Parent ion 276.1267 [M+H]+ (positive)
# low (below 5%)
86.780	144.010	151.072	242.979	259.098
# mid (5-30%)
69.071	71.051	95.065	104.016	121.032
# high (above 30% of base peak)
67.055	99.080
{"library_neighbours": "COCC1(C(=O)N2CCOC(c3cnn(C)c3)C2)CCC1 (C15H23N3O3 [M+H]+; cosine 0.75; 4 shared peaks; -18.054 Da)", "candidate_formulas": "C10H15F2N5O2 (+0.2 ppm), C12H21NO4S (+1.1 ppm), C16H13N5 (+8.5 ppm); 18 CHNOPSFCl formulas within 10 ppm", "formula": "C12H21NO4S", "smiles": "COCC1(C(=O)N2CCCS(=O)(=O)CC2)CCC1", "name": "4-[1-(methoxymethyl)cyclobutanecarbonyl]-1lambda6,4-thiazepane-1,1-dione", "instrument": "Bruker timsTOF Pro 2", "collision_energy": "60 eV", "ccs": "157.1"}
